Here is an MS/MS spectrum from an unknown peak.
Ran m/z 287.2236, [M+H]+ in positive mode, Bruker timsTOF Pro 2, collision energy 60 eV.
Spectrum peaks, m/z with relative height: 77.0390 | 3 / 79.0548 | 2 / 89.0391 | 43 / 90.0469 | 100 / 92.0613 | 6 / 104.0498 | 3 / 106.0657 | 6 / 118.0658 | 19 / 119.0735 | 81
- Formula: C17H26N4
- Proposed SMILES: CCC(CC)(CC)CNc1cccc(Cn2cncn2)c1
